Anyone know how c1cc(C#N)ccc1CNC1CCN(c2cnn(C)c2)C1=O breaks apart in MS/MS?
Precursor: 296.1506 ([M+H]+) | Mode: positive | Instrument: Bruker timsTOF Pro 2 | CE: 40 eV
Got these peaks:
Mass	89.0392	108.0584	109.0657	110.0724	116.0506	123.0803	225.1146
RelativeIntensity	14	5	9	33	100	8	9
ion	C7H5+	C5H6N3+	-	C5H8N3+	C8H6N+	-	C13H13N4+
